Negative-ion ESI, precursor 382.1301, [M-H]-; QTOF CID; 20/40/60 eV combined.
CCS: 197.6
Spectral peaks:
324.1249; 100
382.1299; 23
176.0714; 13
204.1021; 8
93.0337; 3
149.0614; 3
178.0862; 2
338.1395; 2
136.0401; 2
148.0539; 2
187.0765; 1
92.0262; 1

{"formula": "C21H21NO6", "smiles": "c1cc(OCC(=O)O)ccc1C(=O)N1CCCC1c1cccc2c1OCCO2"}
